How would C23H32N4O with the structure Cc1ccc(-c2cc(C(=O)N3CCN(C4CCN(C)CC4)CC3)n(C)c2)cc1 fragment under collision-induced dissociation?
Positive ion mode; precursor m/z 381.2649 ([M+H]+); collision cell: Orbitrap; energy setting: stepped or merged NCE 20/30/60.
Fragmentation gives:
<pre>
x=44.049 y=3 C2H6N+
x=55.054 y=14 C4H7+
x=70.065 y=16 C4H8N+
x=98.096 y=100 C6H12N+
x=170.097 y=16 C12H12N+
x=198.091 y=52 C13H12NO+
x=210.160 y=2 C11H20N3O+
x=381.265 y=67 C23H33N4O+
</pre>
